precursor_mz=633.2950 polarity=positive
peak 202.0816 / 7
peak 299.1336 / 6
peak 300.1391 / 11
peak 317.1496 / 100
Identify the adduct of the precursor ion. [2M+H]+. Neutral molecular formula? C17H20N2O4. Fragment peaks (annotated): 317.1496 C17H21N2O4+. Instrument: Bruker timsTOF Pro 2. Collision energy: 40 eV. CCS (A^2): 234.7.
